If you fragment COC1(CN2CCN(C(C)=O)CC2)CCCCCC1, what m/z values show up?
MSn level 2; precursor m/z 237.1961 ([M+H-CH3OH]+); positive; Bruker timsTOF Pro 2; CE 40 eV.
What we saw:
112.076, 100
152.144, 40
70.066, 28
99.092, 22
67.055, 18
87.092, 18
81.070, 17
109.102, 15
195.186, 14
79.054, 12
141.102, 11
124.113, 11
98.097, 11
194.154, 10
86.060, 9
107.086, 8
CCS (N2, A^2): 161.0
